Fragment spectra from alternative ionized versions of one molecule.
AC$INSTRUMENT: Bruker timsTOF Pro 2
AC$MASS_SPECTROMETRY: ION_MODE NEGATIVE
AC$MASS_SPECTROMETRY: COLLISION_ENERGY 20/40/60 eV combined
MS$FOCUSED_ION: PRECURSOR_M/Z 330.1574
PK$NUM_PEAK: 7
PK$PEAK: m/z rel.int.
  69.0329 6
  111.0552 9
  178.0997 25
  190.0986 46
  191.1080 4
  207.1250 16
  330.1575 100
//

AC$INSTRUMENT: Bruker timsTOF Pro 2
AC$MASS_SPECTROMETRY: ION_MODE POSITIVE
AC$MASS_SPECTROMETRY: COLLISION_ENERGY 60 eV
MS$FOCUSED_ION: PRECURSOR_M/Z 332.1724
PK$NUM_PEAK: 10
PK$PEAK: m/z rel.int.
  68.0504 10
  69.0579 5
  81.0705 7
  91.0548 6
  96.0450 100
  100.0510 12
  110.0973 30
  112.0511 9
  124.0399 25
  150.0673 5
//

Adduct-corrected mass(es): 331.1647 from 330.1574 as [M-H]-, 331.1651 from 332.1724 as [M+H]+.
1. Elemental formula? C16H21N5O3
2. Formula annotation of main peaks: from the [M-H]- precursor, 207.1250 C10H15N4O-; 190.0986 C10H12N3O-; 178.0997 C9H12N3O-; 111.0552 C5H7N2O-; 69.0329 C4H5O-
3. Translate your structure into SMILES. Cn1c(C2C(C3CC3)CCN2C(=O)CCc2ccon2)n[nH]c1=O
